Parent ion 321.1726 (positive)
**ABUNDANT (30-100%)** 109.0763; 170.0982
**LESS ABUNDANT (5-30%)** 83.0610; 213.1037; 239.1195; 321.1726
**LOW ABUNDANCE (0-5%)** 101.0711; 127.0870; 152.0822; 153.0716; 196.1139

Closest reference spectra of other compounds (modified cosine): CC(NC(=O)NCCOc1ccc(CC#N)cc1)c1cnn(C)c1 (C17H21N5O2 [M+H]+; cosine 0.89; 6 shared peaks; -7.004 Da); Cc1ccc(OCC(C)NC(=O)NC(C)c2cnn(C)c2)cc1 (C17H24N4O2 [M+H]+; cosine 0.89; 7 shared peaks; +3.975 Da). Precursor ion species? [M+H]+. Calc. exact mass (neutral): 320.1649. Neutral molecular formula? C16H21FN4O2. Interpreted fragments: 239.1195 C12H16FN2O2+; 213.1037 C10H14FN2O2+; 170.0982 C9H13FNO+; 153.0716 C9H10FO+; 152.0822 C7H10N3O+; 109.0763 C6H9N2+; 83.0610 C4H7N2+. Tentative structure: O=C(NC(C)COc1ccccc1F)NC(C)c1cnn(C)c1. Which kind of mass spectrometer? Bruker timsTOF Pro 2. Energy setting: 20 eV. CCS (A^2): 173.2.
